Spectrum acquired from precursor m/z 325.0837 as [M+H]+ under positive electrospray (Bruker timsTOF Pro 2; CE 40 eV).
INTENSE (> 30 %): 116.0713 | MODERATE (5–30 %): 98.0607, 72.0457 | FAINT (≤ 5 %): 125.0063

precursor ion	C12H16F3N2O3S+
formula	C12H15F3N2O3S
rdbe	5
smiles	CC(O)C(=O)NCCN=S(=O)(c1ccccc1)C(F)(F)F
